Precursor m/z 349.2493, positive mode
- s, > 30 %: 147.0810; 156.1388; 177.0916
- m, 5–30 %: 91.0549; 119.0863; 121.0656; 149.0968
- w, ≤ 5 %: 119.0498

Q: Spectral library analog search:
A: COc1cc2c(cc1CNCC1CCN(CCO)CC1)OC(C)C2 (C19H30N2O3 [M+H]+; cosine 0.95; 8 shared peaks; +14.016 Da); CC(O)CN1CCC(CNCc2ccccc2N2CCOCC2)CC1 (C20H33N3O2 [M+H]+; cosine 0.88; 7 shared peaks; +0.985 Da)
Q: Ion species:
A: [M+H]+
Q: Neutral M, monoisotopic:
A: 348.2413
Q: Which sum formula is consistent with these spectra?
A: C20H32N2O3
Q: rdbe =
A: 6
Q: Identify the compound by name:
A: 1-[4-({[(5-methoxy-2-methyl-2,3-dihydro-1-benzofuran-6-yl)methyl]amino}methyl)piperidin-1-yl]propan-2-ol
Q: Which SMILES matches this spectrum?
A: COc1cc2c(cc1CNCC1CCN(CC(C)O)CC1)OC(C)C2
Q: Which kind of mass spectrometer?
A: Bruker timsTOF Pro 2
Q: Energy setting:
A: 40 eV
Q: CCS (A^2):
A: 181.4
